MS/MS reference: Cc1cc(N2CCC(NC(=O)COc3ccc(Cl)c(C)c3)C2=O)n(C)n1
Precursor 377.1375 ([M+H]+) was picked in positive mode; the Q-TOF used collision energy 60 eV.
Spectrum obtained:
- Dominant, over 30%: 124.0877 / 193.1091
- Intermediate, 5 to 30%: 95.0612 / 125.0161 / 138.0669 / 150.1036 / 165.1148 / 178.0983
